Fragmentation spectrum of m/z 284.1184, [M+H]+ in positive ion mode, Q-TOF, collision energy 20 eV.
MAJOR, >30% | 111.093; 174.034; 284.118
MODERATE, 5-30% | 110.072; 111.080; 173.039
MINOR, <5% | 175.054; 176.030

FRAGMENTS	174.034 C5H8N3O2S+, 173.039 C6H9N2O2S+, 111.093 C6H11N2+, 110.072 C5H8N3+
FORMULA	C11H17N5O2S
GROUPS	sulfonamide; pyrazole
SMILES	Cc1cc(NS(=O)(=O)c2c(C)nn(C)c2C)n(C)n1
